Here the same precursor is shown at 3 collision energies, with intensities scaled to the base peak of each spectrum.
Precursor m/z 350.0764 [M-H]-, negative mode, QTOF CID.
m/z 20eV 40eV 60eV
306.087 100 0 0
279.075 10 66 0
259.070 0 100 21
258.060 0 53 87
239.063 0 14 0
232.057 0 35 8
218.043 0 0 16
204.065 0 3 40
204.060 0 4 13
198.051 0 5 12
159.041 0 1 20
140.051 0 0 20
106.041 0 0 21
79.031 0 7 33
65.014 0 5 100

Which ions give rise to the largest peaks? 306.087 C15H11F3N3O-; 159.041 C8H6F3-; 140.051 C10H6N-; 106.041 C5H4N3-. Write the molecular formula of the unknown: C16H12F3N3O3. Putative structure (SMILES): O=C(O)c1cnc(C(=O)N2CCc3cc(C(F)(F)F)ccc3C2)cn1.
